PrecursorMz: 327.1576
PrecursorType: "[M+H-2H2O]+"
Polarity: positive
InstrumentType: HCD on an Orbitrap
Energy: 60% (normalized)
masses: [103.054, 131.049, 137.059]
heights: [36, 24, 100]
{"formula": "C20H26O6", "fragments": "137.059 C8H9O2+; 131.049 C9H7O+; 103.054 C8H7+", "class": "Lignans, neolignans and related compounds > Dibenzylbutane lignans", "np_class": "Shikimates and Phenylpropanoids / Lignans", "name": "Secoisolariciresinol", "smiles": "COc1cc(CC(CO)C(CO)Cc2ccc(O)c(OC)c2)ccc1O", "reported_from": "Vitis vinifera, Taxus wallichiana, among others"}
